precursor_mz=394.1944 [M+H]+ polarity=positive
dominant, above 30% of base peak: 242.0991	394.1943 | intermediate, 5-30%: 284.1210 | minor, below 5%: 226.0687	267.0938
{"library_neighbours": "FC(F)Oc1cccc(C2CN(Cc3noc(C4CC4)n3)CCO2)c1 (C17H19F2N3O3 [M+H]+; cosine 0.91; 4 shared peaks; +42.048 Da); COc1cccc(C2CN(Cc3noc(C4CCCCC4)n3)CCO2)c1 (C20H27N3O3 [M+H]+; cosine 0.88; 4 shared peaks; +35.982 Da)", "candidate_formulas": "C20H25F2N3O3 (+1.8 ppm), C16H24FN9S (+3.0 ppm), C14H28ClN7O4 (-5.1 ppm), C28H24FN (-5.5 ppm), C18H27N5O3S (+9.3 ppm); 80 CHNOPSFCl formulas within 10 ppm", "formula": "C20H25F2N3O3", "precursor_ion": "C20H26F2N3O3+", "fragments": "284.1210 C13H16F2N3O2+, 242.0991 C12H14F2NO2+", "groups": "tertiary amine, benzene ring, morpholine", "smiles": "FC(F)Oc1cccc(C2CN(Cc3noc(C4CCCCC4)n3)CCO2)c1", "instrument": "Bruker timsTOF Pro 2", "collision_energy": "20 eV", "ccs": "191.8"}
